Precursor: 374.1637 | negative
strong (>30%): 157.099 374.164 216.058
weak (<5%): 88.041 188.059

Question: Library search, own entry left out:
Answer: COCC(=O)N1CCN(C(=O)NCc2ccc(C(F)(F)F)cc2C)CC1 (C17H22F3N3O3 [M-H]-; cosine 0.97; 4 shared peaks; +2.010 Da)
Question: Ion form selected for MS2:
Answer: [M-H]-
Question: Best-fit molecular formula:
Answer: C18H22FN5O3
Question: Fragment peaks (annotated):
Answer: 216.058 C11H7FN3O-, 157.099 C7H13N2O2-
Question: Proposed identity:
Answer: N-{[3-fluoro-4-(1H-imidazol-1-yl)phenyl]methyl}-4-(2-methoxyacetyl)piperazine-1-carboxamide
Question: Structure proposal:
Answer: COCC(=O)N1CCN(C(=O)NCc2ccc(-n3ccnc3)c(F)c2)CC1
Question: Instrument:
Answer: Bruker timsTOF Pro 2
Question: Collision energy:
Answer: 20 eV
Question: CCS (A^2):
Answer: 198.4
